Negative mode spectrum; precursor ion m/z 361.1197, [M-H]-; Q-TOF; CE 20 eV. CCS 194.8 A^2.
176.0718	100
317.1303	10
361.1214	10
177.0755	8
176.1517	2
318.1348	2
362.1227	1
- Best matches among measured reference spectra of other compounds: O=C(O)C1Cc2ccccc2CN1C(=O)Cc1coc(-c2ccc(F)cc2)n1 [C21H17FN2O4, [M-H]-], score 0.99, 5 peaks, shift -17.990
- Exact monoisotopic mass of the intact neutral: 362.1267
- Empirical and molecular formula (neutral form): C21H18N2O4
- Which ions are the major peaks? 317.1303 C20H17N2O2-; 176.0718 C10H10NO2-
- What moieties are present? carboxylic acid; amide; benzene ring
- Name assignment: 2-[2-(2-phenyl-1,3-oxazol-4-yl)acetyl]-1,2,3,4-tetrahydroisoquinoline-3-carboxylic acid
- Best-matching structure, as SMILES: O=C(O)C1Cc2ccccc2CN1C(=O)Cc1coc(-c2ccccc2)n1
